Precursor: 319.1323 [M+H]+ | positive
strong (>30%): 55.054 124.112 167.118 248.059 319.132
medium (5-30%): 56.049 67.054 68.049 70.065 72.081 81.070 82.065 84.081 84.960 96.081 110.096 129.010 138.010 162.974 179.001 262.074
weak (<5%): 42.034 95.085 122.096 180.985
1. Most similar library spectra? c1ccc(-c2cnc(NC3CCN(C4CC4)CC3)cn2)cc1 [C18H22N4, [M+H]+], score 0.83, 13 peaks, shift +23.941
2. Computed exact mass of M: 318.1247
3. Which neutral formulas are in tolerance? C8H21Cl2FN8 (0.0 ppm), C16H19ClN4O (+0.9 ppm), C8H23ClN6O3S (+2.9 ppm), C16H21F3OS (-4.7 ppm), C15H24Cl2N2O (-4.9 ppm); 27 CHNOPSFCl formulas within 5 ppm
4. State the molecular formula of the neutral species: C16H19ClN4O
5. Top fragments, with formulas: 248.059 C12H11ClN3O+; 124.112 C8H14N+; 72.081 C4H10N+; 70.065 C4H8N+; 55.054 C4H7+
6. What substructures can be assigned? tertiary amine, benzene ring, piperidine, aryl chloride
7. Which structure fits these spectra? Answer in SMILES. Clc1cccc(-c2nnc(NC3CCN(C4CC4)CC3)o2)c1
8. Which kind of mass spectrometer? Orbitrap ID-X, MSn scans merged into one pseudo-MS2
9. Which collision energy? merged NCE 20/30/40/60
